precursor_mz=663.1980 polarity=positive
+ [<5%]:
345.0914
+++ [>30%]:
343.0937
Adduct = [2M+Na]+
Formula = C15H17ClN4O2
Precursor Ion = C30H34Cl2N8NaO4+
Instrument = Bruker timsTOF Pro 2
Collision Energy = 20 eV
Ccs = 263.3
